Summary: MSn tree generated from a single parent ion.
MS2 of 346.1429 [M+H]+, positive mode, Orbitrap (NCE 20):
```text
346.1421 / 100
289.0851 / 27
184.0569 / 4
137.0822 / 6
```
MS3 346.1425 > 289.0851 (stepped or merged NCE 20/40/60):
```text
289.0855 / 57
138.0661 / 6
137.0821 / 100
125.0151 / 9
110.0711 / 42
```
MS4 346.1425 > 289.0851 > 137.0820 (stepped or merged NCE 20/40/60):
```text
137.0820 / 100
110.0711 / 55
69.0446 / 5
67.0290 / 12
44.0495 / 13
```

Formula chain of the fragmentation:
C22H20NO3+ -(C3H7N)-> C19H13O3+
Which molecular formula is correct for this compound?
C22H19NO3
Assigned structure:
CCOc1ccccc1NC(=O)c1ccccc1C(=O)c1ccccc1
